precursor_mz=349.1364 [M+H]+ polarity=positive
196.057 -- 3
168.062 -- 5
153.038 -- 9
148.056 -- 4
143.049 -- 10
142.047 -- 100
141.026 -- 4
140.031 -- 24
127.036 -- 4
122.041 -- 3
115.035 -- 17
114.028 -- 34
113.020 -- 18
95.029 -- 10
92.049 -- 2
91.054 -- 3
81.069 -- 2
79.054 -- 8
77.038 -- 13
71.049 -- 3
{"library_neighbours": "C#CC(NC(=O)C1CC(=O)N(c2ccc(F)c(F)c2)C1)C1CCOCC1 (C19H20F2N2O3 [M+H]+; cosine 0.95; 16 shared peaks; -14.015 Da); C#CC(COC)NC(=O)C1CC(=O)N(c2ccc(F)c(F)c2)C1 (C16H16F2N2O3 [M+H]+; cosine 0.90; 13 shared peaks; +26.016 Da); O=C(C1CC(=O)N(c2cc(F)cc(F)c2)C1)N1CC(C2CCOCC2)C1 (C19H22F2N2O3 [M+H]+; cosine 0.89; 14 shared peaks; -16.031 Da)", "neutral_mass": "348.1285", "candidate_formulas": "C18H18F2N2O3 (+1.7 ppm), C11H26FN2O5PS (+2.1 ppm), C14H25N2O4PS (+5.3 ppm), C10H26Cl2N6OS (+7.3 ppm); 84 CHNOPSFCl formulas within 10 ppm", "formula": "C18H18F2N2O3", "fragments": "142.047 C7H6F2N+, 140.031 C7H4F2N+, 114.028 C6H4F2+, 113.020 C6H3F2+, 77.038 C6H5+", "diagnostic_ions": "77.038 = phenyl", "groups": "amide; lactam; benzene ring; aryl fluoride; alkyne", "smiles": "C#CC(NC(=O)C1CC(=O)N(c2ccc(F)c(F)c2)C1)C1CCCO1", "instrument": "Bruker timsTOF Pro 2", "collision_energy": "60 eV", "ccs": "181.5"}
